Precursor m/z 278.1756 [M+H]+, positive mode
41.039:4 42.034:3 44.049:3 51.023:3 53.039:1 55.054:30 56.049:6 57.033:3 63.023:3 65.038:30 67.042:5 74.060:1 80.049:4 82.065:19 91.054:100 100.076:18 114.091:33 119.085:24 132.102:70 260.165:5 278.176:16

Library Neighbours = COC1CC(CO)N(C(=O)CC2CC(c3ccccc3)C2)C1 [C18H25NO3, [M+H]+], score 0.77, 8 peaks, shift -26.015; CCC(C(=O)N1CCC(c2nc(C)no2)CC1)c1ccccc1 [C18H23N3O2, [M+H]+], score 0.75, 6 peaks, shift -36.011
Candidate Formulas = C9H23N7OS (-0.6 ppm), C16H23NO3 (+1.9 ppm), C13H24FNO4 (-2.2 ppm), C11H24ClN5O (+5.0 ppm); 5 CHNOPSFCl formulas within 5 ppm
Formula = C16H23NO3
Fragments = 132.102 C6H14NO2+, 114.091 C6H12NO+, 91.054 C7H7+
Smiles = CCC(C(=O)N1CC(OC)CC1CO)c1ccccc1
Instrument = Orbitrap ID-X, MSn scans merged into one pseudo-MS2
Collision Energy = stepped or merged NCE 20/30/40/60
